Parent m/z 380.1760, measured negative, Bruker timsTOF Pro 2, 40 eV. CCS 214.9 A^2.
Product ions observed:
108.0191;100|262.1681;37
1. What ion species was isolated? [M-H]-
2. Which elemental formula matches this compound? C17H27N5O3S
3. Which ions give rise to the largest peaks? 262.1681 C13H20N5O-; 108.0191 C4H2N3O-
4. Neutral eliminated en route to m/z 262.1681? C4H6O2S
5. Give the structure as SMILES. N1(C(=O)Nc2ccnn2C2CCS(=O)(=O)C2)CCN(C2CCCC2)CC1
